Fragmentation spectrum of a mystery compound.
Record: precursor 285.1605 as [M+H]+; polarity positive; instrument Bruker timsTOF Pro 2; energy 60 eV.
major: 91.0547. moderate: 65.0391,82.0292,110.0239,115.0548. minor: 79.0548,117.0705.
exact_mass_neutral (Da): 284.1525
MS2 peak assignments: 117.0705 C9H9+; 115.0548 C9H7+; 110.0239 C5H4NO2+; 91.0547 C7H7+; 82.0292 C4H4NO+; 79.0548 C6H7+; 65.0391 C5H5+
Identify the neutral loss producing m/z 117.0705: C8H12N2O2
Which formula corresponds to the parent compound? C17H20N2O2
Does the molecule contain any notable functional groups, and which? amide, benzene ring
Structure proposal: O=C(Cc1ccon1)NCC1(Cc2ccccc2)CCC1
